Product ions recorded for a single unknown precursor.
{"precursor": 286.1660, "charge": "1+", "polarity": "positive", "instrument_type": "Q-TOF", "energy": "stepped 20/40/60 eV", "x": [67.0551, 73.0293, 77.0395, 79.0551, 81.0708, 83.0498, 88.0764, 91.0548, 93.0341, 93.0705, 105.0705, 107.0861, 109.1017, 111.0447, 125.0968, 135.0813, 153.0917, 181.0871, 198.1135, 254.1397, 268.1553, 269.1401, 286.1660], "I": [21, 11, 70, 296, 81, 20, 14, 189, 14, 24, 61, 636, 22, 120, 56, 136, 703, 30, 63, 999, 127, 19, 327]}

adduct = [M+H]+
formula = C14H23NO5
smiles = COC(CO)CNC(=O)C12CCC(C(=O)O)(CC1)CC2
